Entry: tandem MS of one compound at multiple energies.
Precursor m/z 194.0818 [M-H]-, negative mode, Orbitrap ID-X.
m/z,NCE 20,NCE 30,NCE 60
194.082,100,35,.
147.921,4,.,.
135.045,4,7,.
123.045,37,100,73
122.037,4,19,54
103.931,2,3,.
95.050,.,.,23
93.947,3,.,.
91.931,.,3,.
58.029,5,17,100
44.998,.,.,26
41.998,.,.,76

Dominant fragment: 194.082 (C10H12NO3-) at low energy, 58.029 (C2H4NO-) at high energy.
Fragments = 123.045 C7H7O2-, 122.037 C7H6O2-, 95.050 C6H7O-, 58.029 C2H4NO-, 41.998 CNO-
Formula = C10H13NO3
Name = N-Acetyldopamine
Smiles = CC(=O)NCCc1ccc(O)c(O)c1
